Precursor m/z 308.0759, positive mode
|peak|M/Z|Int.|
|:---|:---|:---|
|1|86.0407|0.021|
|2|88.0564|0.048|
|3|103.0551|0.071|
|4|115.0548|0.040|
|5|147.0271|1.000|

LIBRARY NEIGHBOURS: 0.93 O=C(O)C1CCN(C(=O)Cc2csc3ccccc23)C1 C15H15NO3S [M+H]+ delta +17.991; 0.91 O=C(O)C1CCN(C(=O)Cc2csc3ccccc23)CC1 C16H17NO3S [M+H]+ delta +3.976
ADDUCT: [M+H]+
CANDIDATE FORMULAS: C9H14ClN5O5 (+0.9 ppm), C15H14FNO3S (+2.5 ppm), C9H10N9O2P (-2.9 ppm); 58 CHNOPSFCl formulas within 10 ppm
FORMULA: C15H14FNO3S
FRAGMENTS: 115.0548 C6H8FO+, 103.0551 C5H8FO+, 88.0564 C4H7FN+
RDBE: 9
SMILES: O=C(Cc1csc2ccccc12)N1CCC(F)(C(=O)O)C1
INSTRUMENT: Bruker timsTOF Pro 2
COLLISION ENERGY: 60 eV
CCS: 169.9
